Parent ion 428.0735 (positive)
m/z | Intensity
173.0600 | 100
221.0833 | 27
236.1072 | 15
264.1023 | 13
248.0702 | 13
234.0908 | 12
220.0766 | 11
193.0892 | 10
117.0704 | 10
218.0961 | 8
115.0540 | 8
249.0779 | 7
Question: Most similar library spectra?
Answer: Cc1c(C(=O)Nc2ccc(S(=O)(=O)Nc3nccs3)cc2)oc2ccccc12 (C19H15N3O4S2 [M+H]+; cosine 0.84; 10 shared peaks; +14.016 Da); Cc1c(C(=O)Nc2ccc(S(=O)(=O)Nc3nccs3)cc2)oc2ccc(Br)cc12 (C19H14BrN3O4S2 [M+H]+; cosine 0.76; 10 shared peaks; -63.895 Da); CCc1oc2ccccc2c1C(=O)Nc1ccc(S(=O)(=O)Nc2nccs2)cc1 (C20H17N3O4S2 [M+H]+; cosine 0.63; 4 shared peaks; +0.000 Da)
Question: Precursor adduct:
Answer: [M+H]+
Question: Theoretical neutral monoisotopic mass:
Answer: 427.0660
Question: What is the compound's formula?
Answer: C20H17N3O4S2
Question: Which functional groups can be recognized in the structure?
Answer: amide, sulfonamide, benzene ring, furan, thiazole
Question: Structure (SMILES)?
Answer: Cc1ccc2oc(C(=O)Nc3ccc(S(=O)(=O)Nc4nccs4)cc3)c(C)c2c1
Question: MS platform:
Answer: Bruker timsTOF Pro 2
Question: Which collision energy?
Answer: 60 eV
Question: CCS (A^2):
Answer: 213.0
